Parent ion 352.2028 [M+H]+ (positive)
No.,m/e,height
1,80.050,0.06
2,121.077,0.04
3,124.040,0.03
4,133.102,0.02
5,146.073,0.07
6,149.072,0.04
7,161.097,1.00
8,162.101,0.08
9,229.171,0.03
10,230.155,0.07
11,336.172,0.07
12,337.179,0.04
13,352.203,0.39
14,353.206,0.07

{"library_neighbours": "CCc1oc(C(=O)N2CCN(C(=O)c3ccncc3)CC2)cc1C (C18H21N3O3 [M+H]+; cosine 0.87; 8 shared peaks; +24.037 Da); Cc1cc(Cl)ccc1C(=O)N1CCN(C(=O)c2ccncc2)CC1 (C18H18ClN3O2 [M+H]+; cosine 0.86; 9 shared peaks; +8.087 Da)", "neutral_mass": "351.1947", "formula": "C21H25N3O2", "precursor_ion": "C21H26N3O2+", "fragments": "337.179 C20H23N3O2+, 336.172 C20H22N3O2+, 230.155 C15H20NO+, 161.097 C11H13O+, 149.072 C8H9N2O+, 146.073 C8H8N3+, 121.077 C7H9N2+, 80.050 C5H6N+", "rdbe": "11", "groups": "amide; benzene ring; pyridine; piperazine", "smiles": "CC(C)(C)c1ccc(C(=O)N2CCN(C(=O)c3ccncc3)CC2)cc1", "instrument": "Bruker timsTOF Pro 2", "collision_energy": "40 eV", "ccs": "199.0"}
